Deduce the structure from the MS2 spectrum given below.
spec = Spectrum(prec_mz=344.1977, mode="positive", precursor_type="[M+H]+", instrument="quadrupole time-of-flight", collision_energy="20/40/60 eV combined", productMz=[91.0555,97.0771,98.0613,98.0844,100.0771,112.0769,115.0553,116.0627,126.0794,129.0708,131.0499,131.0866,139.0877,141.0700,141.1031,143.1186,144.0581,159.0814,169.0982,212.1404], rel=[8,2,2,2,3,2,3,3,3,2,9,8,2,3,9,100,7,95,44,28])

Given [M+H]+, one obtains M = 344.1977 - 1.0073 = 343.1904 Da.
Note: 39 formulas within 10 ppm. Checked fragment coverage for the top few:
C12H25N9OS +0.4 ppm, 99%
C19H25N3O3 +2.4 ppm, 100%
C13H26N7O2P +5.4 ppm, 99%
C12H22FN9O2 +6.9 ppm, 99%
Best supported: C19H25N3O3, mass error +2.4 ppm, RDBE 9.
With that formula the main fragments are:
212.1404 C10H18N3O2+, loss of C9H8O
169.0982 C8H13N2O2+, loss of C11H13NO
159.0814 C11H11O+, loss of C8H15N3O2
143.1186 C7H15N2O+, loss of C12H11NO2
141.1031 C7H13N2O+, loss of C12H13NO2
131.0866 C10H11+, loss of C9H15N3O3
131.0499 C9H7O+, loss of C10H19N3O2
116.0627 C9H8+, loss of C10H18N3O3
91.0555 C7H7+, loss of C12H19N3O3
Solution: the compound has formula C19H25N3O3 and SMILES Cc1c(C(C)NC(=O)N2CCN3CCOCC3C2)oc2ccccc12.
